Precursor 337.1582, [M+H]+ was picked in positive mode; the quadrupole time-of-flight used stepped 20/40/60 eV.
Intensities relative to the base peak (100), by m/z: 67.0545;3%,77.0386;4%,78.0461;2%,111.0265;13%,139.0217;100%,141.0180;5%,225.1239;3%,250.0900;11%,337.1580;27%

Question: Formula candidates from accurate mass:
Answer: C17H24N2O3S (+0.5 ppm), C22H21FO2 (-4.9 ppm), C18H25O4P (+5.6 ppm); 50 CHNOPSFCl formulas within 10 ppm
Question: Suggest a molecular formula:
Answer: C17H24N2O3S
Question: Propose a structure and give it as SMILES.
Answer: Cc1cc(C(=O)N2CCCC(C(=O)N3CCOCC3)C2)c(C)s1
